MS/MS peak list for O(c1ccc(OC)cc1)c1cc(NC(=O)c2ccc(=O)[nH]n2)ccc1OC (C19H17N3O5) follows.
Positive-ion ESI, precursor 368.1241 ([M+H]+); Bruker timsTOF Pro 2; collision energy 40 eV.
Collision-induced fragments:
strong (>30%): 95.0250 95.0498 123.0199 123.0450 230.0816 232.0727
medium (5-30%): 108.0458 110.0614 138.0547 186.0673 201.0526 202.0894 203.0808 214.0609 217.0472 229.0844 246.1111
CCS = 194.7
